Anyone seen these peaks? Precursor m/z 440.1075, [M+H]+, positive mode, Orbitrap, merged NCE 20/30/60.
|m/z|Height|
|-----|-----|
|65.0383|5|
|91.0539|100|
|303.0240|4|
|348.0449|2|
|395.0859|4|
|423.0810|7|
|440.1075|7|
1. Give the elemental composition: C21H22BrN5O
2. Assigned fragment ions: 423.0810 C21H20BrN4O+; 395.0859 C20H20BrN4+; 303.0240 C13H12BrN4+; 91.0539 C7H7+; 65.0383 C5H5+
3. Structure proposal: NC(=O)C1CCN(c2nnc(-c3cccc(Br)c3)n2Cc2ccccc2)CC1
4. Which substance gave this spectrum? 1-[4-benzyl-5-(3-bromophenyl)-4H-1,2,4-triazol-3-yl]piperidine-4-carboxamide
